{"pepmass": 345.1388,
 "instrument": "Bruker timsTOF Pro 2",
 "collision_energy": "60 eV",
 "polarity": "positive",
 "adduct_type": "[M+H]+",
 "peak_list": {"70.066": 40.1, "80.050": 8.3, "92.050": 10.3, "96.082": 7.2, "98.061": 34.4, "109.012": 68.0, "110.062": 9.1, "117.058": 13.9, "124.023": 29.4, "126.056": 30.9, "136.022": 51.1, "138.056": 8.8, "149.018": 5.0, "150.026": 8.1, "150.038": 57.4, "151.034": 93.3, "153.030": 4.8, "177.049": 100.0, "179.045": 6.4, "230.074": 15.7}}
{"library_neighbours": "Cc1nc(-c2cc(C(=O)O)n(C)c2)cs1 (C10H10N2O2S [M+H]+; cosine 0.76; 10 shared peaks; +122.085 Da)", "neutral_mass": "344.1307", "candidate_formulas": "C12H24O11 (-1.0 ppm), C17H20N4O2S (+2.4 ppm), C15H25N2O3PS (-2.4 ppm), C9H24N6O4S2 (+4.3 ppm), C9H16F4N8O2 (-5.0 ppm); 72 CHNOPSFCl formulas within 10 ppm", "formula": "C17H20N4O2S", "fragments": "177.049 C9H9N2S+, 151.034 C7H7N2S+, 136.022 C7H6NS+, 98.061 C5H8NO+, 70.066 C4H8N+", "smiles": "O=C(NCCNc1nc2ccccc2s1)C1CC(=O)N(C2CC2)C1"}
